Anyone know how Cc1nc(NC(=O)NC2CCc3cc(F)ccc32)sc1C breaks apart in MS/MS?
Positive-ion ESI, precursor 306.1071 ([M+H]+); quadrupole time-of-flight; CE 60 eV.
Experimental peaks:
peaks = [(83.0301,4),(85.0117,3),(87.0273,14),(89.0394,2),(96.0690,3),(102.0376,3),(109.0456,60),(115.0550,100),(129.0491,29),(133.0457,58),(135.0612,94),(155.0283,5)]
Collision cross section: 171.2
